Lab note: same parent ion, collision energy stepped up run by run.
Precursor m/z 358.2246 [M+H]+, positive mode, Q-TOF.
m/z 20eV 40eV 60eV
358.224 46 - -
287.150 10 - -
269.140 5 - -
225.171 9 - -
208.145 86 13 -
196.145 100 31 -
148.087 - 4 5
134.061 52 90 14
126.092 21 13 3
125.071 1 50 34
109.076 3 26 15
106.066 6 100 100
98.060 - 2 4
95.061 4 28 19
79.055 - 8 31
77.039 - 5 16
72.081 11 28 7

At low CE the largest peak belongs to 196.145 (C10H18N3O+); by high CE, 106.066 (C7H8N+) is largest.
1. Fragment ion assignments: 208.145 C11H18N3O+, 196.145 C10H18N3O+, 134.061 C8H8NO+, 126.092 C7H12NO+, 125.071 C6H9N2O+, 109.076 C6H9N2+, 106.066 C7H8N+, 95.061 C5H7N2+
2. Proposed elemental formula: C19H27N5O2
3. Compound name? 2-cyclopropyl-N-{[(2S,3S)-4-ethyl-3-(1-methyl-1H-pyrazol-4-yl)morpholin-2-yl]methyl}-1H-pyrrole-3-carboxamide
4. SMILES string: CCN1CCOC(CNC(=O)c2cc[nH]c2C2CC2)C1c1cnn(C)c1
